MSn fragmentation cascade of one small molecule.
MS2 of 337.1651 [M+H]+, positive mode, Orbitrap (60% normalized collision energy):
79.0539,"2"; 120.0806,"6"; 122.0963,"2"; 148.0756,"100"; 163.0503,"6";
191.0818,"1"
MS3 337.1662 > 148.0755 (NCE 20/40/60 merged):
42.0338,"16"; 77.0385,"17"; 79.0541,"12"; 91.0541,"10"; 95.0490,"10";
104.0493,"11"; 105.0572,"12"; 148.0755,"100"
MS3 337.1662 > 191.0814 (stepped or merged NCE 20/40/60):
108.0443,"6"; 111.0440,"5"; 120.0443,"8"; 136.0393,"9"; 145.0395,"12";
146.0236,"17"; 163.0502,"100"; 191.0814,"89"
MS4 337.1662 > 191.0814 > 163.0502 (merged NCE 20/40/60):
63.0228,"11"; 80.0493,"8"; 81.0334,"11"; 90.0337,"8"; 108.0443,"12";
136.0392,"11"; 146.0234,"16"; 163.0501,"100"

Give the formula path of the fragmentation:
C19H21N4O2+ -(C10H11N3O)-> C9H10NO+
Formula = C19H20N4O2
Smiles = CCn1cnc2cc(NC(=O)c3ccc(N(C)C)cc3)ccc2c1=O
